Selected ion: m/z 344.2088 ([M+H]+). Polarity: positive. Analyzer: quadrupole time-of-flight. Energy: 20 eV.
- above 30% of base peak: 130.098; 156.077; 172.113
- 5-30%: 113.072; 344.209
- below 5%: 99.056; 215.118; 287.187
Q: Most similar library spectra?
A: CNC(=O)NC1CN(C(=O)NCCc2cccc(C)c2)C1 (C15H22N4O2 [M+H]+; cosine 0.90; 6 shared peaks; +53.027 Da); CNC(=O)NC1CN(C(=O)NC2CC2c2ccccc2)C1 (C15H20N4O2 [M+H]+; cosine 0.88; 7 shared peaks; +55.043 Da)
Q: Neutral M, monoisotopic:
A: 343.2008
Q: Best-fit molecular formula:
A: C18H25N5O2
Q: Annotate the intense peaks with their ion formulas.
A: 215.118 C13H15N2O+; 172.113 C12H14N+; 156.077 C6H10N3O2+; 130.098 C5H12N3O+; 113.072 C5H9N2O+
Q: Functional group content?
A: urea; benzene ring; indole
Q: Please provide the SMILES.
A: N(C(=O)NC)C1CN(C(=O)NCCc2cn(C)c3cc(C)ccc23)C1
Q: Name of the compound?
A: N-[2-(1,6-dimethyl-1H-indol-3-yl)ethyl]-3-[(methylcarbamoyl)amino]azetidine-1-carboxamide
